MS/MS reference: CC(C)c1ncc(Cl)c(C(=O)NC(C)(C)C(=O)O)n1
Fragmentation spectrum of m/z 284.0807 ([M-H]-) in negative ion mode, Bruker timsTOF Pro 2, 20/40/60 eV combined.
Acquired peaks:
155.0381:100 204.1141:88 189.0907:62 284.0808:36 240.0906:13 188.0827:13 174.0671:13 121.0768:10 163.0881:10 212.0962:8 135.0927:7 105.0464:6 136.0863:3
Collision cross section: 236.2
